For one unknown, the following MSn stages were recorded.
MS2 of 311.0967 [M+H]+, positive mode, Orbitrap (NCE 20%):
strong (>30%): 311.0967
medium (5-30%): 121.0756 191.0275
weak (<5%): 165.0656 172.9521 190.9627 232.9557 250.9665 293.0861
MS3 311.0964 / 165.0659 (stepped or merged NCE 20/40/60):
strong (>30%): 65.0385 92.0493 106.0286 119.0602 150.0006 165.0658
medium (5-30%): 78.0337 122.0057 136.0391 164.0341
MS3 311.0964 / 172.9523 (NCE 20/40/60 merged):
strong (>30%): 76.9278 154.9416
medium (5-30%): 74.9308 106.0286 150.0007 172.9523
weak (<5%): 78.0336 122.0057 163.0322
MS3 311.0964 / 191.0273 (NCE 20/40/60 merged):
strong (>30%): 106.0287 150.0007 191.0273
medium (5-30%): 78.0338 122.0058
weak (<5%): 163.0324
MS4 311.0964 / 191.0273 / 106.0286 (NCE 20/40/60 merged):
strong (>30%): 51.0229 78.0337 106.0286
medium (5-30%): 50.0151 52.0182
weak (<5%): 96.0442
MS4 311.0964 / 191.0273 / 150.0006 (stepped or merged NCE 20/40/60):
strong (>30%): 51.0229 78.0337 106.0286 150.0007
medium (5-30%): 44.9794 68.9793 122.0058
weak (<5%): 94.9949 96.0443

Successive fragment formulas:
C16H15N4OS+, minus C7H8N2 gives C9H7N2OS+, minus C2H3N gives C7H4NOS+
Empirical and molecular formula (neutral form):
C16H14N4OS
Proposed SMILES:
c12ccc(NC(=O)c3cc4c(nn3)CCC4)cc1nc(C)s2
